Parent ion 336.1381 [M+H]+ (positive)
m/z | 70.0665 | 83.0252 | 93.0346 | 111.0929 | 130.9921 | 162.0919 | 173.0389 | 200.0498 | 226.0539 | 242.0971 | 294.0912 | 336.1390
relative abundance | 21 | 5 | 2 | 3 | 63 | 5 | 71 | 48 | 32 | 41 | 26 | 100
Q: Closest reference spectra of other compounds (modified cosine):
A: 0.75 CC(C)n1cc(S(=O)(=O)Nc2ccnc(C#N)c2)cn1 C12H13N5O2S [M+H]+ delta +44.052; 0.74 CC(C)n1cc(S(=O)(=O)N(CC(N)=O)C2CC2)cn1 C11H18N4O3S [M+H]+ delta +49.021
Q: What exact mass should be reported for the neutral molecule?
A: 335.1304
Q: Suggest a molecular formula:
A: C16H21N3O3S
Q: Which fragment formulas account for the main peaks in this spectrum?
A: 294.0912 C13H16N3O3S+, 242.0971 C10H16N3O2S+, 226.0539 C10H12NO3S+, 130.9921 C3H3N2O2S+, 70.0665 C4H8N+
Q: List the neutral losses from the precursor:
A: C3H6 (propene) to 294.0912
Q: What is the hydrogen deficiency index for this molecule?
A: 8
Q: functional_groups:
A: sulfonamide; benzene ring; pyrrolidine; pyrazole
Q: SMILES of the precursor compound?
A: CC(C)n1cc(S(=O)(=O)N2CCC(Oc3ccccc3)C2)cn1
Q: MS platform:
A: Bruker timsTOF Pro 2
Q: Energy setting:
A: stepped 20/40/60 eV
Q: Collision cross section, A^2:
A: 174.1
